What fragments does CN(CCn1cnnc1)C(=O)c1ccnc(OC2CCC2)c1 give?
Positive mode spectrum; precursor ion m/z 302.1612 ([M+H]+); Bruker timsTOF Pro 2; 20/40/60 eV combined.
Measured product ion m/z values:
m/z 179.082, intensity 1000 | m/z 122.024, intensity 283 | m/z 94.029, intensity 179 | m/z 66.034, intensity 41 | m/z 67.019, intensity 20
Ion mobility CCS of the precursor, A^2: 171.7
